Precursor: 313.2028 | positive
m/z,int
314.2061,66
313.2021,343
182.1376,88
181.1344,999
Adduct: [M+H]+
Formula: C18H24N4O
Precursor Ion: C18H25N4O+
Fragments: 181.1344 C10H17N2O+
Groups: urea; benzene ring; pyrrolidine; imidazole
Smiles: Cc1nc2ccccc2n1CCNC(=O)N1CCC2CCCC21
Instrument: Bruker timsTOF Pro 2
Collision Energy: 20 eV
Ccs: 171.5
